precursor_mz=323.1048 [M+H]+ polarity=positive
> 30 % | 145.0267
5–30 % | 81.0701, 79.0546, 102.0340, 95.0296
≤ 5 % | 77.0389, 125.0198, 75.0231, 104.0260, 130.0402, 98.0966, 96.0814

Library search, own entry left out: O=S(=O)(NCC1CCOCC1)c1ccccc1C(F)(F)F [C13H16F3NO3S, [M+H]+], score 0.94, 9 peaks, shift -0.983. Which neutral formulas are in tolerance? C13H17F3N2O2S (+3.9 ppm), C10H21F2O7P (-5.5 ppm), C15H16ClFN4O (-6.7 ppm), C12H16F6O3 (-8.8 ppm); 70 CHNOPSFCl formulas within 10 ppm. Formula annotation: C13H17F3N2O2S. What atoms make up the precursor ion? C13H18F3N2O2S+. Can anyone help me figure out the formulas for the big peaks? 145.0267 C7H4F3+, 81.0701 C6H9+, 79.0546 C6H7+. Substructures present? primary amine, sulfonamide, benzene ring, trifluoromethyl. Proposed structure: NCC1CCCC1NS(=O)(=O)c1ccccc1C(F)(F)F. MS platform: Bruker timsTOF Pro 2. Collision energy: 60 eV.
